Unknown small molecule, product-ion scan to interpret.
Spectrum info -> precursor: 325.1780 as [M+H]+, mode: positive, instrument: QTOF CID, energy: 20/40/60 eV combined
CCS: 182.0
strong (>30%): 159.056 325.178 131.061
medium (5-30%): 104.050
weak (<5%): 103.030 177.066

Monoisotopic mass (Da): 324.1699. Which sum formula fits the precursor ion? C17H21N6O+. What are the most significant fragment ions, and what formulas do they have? 159.056 C9H7N2O+, 131.061 C8H7N2+, 103.030 C6H3N2+. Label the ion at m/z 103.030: C6H3N2+. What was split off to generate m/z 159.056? C8H14N4. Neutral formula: C17H20N6O. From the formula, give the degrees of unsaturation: 11. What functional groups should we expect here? amide; pyridine; imidazole. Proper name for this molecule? 7-{5-methylimidazo[1,2-a]pyridine-2-carbonyl}-3-(propan-2-yl)-5H,6H,7H,8H-[1,2,4]triazolo[4,3-a]pyrazine. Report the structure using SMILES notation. C1c2nnc(C(C)C)n2CCN1C(=O)c1cn2c(C)cccc2n1.
